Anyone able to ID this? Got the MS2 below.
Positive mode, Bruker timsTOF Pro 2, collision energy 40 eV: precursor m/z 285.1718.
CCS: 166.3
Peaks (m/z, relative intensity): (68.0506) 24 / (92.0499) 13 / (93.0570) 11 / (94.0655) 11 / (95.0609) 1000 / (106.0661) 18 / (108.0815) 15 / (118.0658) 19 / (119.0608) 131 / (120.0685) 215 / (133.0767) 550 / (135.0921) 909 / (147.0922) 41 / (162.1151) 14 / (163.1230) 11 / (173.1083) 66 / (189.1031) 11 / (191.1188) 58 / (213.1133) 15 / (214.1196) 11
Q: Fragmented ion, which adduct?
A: [M+H]+
Q: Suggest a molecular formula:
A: C16H20N4O
Q: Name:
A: 1,3-dimethyl-5-[(4-methyl-1H-pyrazol-3-yl)methyl]-2,3,4,5-tetrahydro-1H-1,5-benzodiazepin-2-one
Q: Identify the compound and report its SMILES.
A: Cc1c[nH]nc1CN1CC(C)C(=O)N(C)c2ccccc21
